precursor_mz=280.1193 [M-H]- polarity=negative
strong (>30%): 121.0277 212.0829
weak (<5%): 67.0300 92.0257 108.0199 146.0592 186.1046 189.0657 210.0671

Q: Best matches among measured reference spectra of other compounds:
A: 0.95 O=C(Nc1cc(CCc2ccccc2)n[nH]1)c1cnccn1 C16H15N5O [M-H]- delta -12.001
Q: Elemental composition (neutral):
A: C15H15N5O
Q: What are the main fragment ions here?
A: 212.0829 C12H10N3O-; 189.0657 C8H7N5O-; 121.0277 C5H3N3O-
Q: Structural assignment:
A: C(Cc1cc(NC(=O)c2cc[nH]n2)[nH]n1)c1ccccc1
Q: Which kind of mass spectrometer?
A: Bruker timsTOF Pro 2
Q: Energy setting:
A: 40 eV
Q: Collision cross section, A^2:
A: 181.8
